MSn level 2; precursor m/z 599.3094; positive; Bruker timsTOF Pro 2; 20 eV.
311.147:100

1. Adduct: [2M+Na]+
2. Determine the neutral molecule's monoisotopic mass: 288.1586
3. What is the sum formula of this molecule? C15H20N4O2
